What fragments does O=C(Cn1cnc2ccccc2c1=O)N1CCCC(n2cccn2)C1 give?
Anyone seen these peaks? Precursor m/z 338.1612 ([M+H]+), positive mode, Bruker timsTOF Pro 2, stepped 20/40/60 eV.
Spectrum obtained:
159.056	999
187.051	911
129.045	675
152.119	500
130.029	261
84.082	173
338.162	133
102.034	100
192.114	34
96.082	29
132.045	23
